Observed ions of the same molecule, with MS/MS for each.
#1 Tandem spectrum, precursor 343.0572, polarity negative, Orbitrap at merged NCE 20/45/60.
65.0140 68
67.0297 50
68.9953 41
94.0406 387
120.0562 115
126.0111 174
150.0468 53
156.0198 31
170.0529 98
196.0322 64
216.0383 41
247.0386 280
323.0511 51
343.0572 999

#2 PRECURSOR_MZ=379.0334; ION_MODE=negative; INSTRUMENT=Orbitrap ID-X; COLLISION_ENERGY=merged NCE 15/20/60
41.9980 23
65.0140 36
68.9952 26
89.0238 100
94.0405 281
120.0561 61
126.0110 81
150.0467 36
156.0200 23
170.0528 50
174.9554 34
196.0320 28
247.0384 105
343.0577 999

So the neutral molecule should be 344.0645 from 343.0572 as [M-H]-, 344.0640 from 379.0334 as [M+Cl]-.
formula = C14H12ClF3N4O
fragments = from the [M+Cl]- precursor, 343.0577 C14H11ClF3N4O-; 170.0528 C7H6F2N3-; 120.0561 C6H6N3-; 94.0405 C4H4N3-; 65.0140 C3HN2-
smiles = N(C(=O)c1cnn2c1NCCC2C(F)(F)F)c1ccc(Cl)cc1
